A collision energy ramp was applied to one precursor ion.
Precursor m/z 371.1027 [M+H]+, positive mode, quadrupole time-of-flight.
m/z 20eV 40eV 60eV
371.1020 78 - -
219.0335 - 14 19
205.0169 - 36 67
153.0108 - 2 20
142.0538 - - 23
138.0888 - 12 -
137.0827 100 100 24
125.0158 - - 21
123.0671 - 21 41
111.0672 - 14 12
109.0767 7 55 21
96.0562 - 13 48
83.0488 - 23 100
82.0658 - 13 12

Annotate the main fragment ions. 219.0335 C11H8ClN2O+; 205.0169 C10H6ClN2O+; 153.0108 C8H6ClO+; 137.0827 C6H9N4+; 125.0158 C7H6Cl+; 123.0671 C5H7N4+; 111.0672 C4H7N4+; 96.0562 C4H6N3+
Suggest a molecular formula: C17H15ClN6O2
Structure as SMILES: Cc1cc(Cl)cc2cc(-c3noc(C4Cn5cnnc5CN4C)n3)oc12
